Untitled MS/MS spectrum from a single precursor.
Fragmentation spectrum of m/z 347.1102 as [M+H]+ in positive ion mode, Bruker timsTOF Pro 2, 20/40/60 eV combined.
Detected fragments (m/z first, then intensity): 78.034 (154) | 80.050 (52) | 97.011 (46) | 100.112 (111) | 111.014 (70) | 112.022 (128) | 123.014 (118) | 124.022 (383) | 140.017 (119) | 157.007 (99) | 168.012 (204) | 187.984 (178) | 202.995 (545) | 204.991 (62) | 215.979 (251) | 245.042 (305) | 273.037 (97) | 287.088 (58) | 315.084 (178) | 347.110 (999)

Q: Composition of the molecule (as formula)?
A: C14H22N2O4S2
Q: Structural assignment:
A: C(Sc1ccc(S(=O)(=O)N(C(C)C)C(C)C)cn1)C(=O)OC
